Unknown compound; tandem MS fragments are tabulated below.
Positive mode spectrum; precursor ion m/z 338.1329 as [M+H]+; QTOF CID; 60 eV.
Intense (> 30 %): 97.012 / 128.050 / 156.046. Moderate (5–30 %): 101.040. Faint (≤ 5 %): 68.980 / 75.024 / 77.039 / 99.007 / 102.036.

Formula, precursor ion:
C19H20N3OS+
MolecularFormula:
C19H19N3OS
Substructures:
amide; tertiary amine; benzene ring; pyridine; piperazine; thiophene
Putative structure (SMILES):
O=C(c1cccc2cccnc12)N1CCN(Cc2cccs2)CC1
Compound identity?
8-{4-[(thiophen-2-yl)methyl]piperazine-1-carbonyl}quinoline
